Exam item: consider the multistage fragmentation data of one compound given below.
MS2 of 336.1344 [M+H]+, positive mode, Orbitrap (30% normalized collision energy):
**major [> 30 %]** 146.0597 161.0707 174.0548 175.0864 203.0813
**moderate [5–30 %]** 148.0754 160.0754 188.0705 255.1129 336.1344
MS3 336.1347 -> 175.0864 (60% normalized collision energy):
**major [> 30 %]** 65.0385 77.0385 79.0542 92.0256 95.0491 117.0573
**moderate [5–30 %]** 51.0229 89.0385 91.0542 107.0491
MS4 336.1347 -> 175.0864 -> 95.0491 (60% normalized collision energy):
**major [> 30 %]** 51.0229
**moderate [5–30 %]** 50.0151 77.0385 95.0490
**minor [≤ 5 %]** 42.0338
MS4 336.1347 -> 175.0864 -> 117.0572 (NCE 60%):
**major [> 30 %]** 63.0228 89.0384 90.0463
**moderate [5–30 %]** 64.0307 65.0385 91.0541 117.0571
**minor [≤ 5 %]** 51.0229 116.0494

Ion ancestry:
C19H18N3O3+ -(C9H7NO2)-> C10H11N2O+ -(C4H4N2)-> C6H7O+
C19H18N3O3+ -(C9H7NO2)-> C10H11N2O+ -(C2H4NO)-> C8H7N+
FORMULA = C19H17N3O3
SMILES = COc1ccccc1-c1cc(CNc2nc3cc(C)ccc3o2)on1
